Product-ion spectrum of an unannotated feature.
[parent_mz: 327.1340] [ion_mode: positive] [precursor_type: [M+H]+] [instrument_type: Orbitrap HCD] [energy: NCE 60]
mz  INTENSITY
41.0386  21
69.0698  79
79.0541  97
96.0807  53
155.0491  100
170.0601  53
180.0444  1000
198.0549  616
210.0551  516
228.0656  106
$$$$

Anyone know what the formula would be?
C18H18N2O4
Enter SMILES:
O=C(CCCCCN1C(=O)c2cccc3cccc(c23)C1=O)NO
Structure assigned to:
scriptaid
